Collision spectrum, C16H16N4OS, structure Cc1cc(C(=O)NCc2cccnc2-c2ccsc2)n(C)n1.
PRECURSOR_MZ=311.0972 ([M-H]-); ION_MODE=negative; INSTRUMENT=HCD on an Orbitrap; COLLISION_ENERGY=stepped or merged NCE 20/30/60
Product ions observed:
41.9980 234 CNO-
54.0343 454
95.0607 239 C5H7N2-
134.0059 40
138.0664 141 C6H8N3O-
160.0217 114 C9H6NS-
172.0222 30 C10H6NS-
187.0326 326 C10H7N2S-
215.0274 510 C11H7N2OS-
311.0962 999 C16H15N4OS-
